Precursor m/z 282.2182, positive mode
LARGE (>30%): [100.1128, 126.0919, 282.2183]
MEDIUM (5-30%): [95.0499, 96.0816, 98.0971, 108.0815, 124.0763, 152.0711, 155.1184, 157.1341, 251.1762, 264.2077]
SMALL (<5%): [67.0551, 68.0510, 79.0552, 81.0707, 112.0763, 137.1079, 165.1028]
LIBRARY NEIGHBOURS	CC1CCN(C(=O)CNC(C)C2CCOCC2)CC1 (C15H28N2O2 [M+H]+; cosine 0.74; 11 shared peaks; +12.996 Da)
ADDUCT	[M+H]+
CANDIDATE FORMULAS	C15H27N3O2 (+2.1 ppm), C10H28ClN7 (+5.2 ppm), C8H24FN9O (+7.6 ppm); 5 CHNOPSFCl formulas within 10 ppm
FORMULA	C15H27N3O2
FRAGMENTS	251.1762 C14H23N2O2+; 157.1341 C8H17N2O+; 155.1184 C8H15N2O+; 126.0919 C7H12NO+; 124.0763 C7H10NO+; 100.1128 C6H14N+; 96.0816 C6H10N+; 95.0499 C6H7O+
SMILES	CNC(=O)C1CCCC1NCC(=O)N1CCCCCC1
INSTRUMENT	Bruker timsTOF Pro 2
COLLISION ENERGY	20/40/60 eV combined
CCS	172.9
